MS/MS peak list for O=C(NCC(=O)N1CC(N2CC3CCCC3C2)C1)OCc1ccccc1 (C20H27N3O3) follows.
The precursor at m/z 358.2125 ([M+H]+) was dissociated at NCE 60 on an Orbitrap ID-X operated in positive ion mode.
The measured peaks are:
strong (>30%): 91.0539
medium (5-30%): 124.1120 150.1278
weak (<5%): 65.0383 136.1121 138.1278
